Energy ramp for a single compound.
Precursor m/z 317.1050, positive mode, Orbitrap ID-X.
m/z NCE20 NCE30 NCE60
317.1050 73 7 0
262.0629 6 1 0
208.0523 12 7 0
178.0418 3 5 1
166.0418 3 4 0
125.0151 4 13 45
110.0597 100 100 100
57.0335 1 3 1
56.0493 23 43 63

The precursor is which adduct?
[M+H]+
Write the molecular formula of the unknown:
C17H17ClN2O2
Structure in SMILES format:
Cc1cc(OC2CN(C(=O)Cc3ccc(Cl)cc3)C2)ccn1
